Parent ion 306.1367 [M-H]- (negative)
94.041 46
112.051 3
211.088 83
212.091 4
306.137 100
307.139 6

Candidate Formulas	C17H17N5O (+2.2 ppm), C13H22FNO6 (+2.8 ppm), C9H21N7O3S (+4.3 ppm), C13H23ClFN3O2 (-7.5 ppm), C10H22N5O4P (+9.9 ppm); 25 CHNOPSFCl formulas within 10 ppm
Formula	C17H17N5O
Fragments	211.088 C13H11N2O-; 94.041 C4H4N3-
Smiles	Cc1ccc(-c2cncc(C(=O)NC(C)c3nc[nH]n3)c2)cc1
Instrument	Bruker timsTOF Pro 2
Collision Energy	20 eV
Ccs	182.5
